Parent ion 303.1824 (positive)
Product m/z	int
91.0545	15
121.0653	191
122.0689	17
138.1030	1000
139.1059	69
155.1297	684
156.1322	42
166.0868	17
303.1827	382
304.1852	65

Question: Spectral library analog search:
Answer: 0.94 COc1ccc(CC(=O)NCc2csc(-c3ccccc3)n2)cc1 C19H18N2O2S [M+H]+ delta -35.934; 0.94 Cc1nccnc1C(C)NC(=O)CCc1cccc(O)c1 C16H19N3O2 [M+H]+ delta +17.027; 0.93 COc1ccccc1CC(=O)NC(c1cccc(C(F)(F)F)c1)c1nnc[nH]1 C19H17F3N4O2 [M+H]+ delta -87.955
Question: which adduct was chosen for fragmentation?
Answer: [M+H]+
Question: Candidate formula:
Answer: C16H22N4O2
Question: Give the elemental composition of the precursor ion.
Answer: C16H23N4O2+
Question: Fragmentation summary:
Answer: 155.1297 C7H15N4+; 138.1030 C7H12N3+; 121.0653 C8H9O+
Question: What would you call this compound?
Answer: 2-(2-methoxyphenyl)-N-[2-methyl-1-(5-methyl-4H-1,2,4-triazol-3-yl)propyl]acetamide
Question: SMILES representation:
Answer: COc1ccccc1CC(=O)NC(c1nnc(C)[nH]1)C(C)C
Question: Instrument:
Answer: Bruker timsTOF Pro 2
Question: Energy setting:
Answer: 20 eV
Question: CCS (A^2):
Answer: 171.9
